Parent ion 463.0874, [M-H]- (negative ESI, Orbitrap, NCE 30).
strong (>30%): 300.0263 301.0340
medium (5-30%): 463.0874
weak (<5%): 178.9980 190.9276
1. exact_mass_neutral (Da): 464.0955
2. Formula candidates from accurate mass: C26H13F5N2O (-0.3 ppm), C21H20O12 (-1.7 ppm), C11H20F3N8O5PS (-4.4 ppm), C27H17N2O4P (+4.5 ppm); 211 CHNOPSFCl formulas within 5 ppm
3. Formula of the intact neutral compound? C21H20O12
4. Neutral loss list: C6H10O5 (an anhydrohexose) to 301.0340
5. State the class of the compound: Phenylpropanoids and polyketides > Flavonoids > Flavonoid glycosides
6. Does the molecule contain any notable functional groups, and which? phenol, alcohol, glycoside, benzene ring
7. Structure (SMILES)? OC1C(CO)OC(Oc2c(-c3ccc(O)c(O)c3)oc3cc(O)cc(O)c3c2=O)C(O)C1O
8. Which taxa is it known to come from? Hypericum perforatum, Malus pumila, Malus domestica, Crataegus monogyna, among others
